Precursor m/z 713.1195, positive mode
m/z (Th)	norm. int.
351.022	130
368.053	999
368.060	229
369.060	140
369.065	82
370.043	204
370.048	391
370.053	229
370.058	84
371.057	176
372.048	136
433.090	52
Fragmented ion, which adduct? [2M+Na]+
What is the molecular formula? C14H17Cl2N3O3
Instrument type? Bruker timsTOF Pro 2
Collision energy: 40 eV
